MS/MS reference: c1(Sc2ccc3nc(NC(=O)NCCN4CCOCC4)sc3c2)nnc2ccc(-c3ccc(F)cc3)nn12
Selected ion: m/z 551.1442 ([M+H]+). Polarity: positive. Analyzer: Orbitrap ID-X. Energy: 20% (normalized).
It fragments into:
strong (>30%): 395.055 [C18H12FN6S2+] 157.097 [C7H13N2O2+] 131.118 [C6H15N2O+]
medium (5-30%): 421.034 [C19H10FN6OS2+] 114.091 [C6H12NO+]
weak (<5%): 551.144 [C25H24FN8O2S2+]
